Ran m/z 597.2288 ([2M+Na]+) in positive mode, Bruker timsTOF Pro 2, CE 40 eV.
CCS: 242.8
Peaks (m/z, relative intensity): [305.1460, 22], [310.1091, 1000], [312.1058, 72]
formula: C13H21NO4S
precursor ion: C26H42N2NaO8S2+
